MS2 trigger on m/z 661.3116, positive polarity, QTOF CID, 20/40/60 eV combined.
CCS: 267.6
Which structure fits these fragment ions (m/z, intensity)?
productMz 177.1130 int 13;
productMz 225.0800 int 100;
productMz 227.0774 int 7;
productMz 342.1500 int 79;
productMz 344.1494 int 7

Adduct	[2M+Na]+
Formula	C18H25NO2S
Smiles	CC(C(=O)NC1CCCCC1)S(=O)CC=Cc1ccccc1
